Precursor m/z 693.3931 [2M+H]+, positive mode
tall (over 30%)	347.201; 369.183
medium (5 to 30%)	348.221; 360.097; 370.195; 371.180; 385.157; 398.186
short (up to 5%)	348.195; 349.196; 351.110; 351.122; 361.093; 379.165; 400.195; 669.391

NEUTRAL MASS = 346.1926
FORMULA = C16H30N2O4S
PRECURSOR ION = C32H61N4O8S2+
INSTRUMENT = Bruker timsTOF Pro 2
COLLISION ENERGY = 20 eV
CCS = 261.9
